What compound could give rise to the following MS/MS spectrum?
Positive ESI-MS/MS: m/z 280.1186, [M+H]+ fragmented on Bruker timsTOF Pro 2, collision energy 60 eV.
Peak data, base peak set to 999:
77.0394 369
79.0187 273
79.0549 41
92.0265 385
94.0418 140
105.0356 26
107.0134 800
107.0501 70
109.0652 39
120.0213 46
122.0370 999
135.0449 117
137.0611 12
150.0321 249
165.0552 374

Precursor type [M+H]+; M(neutral) = 280.1186 - 1.0073 = 279.1113 Da.
With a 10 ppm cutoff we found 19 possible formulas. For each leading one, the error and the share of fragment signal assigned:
C14H17NO5 +2.3 ppm, 99%
C12H19F2NO2S +3.1 ppm, 75%
C8H18N5O4P +6.0 ppm, 65%
C12H14FN5O2 -6.6 ppm, 84%
C13H18N3O2P -8.4 ppm, 84%
Fragment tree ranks C14H17NO5 first (+2.3 ppm, RDBE 7).
Assign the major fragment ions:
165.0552 C9H9O3+, loss of C5H9NO2
122.0370 C7H6O2+, loss of C7H12NO3
107.0134 C6H3O2+, loss of C8H15NO3
92.0265 C6H4O+, loss of C8H14NO4
77.0394 C6H5+, loss of C8H13NO5; phenyl
These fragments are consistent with 1-(2,4-dimethoxybenzoyl)pyrrolidine-2-carboxylic acid, C14H17NO5 (c1cc(OC)cc(OC)c1C(=O)N1CCCC1C(=O)O).
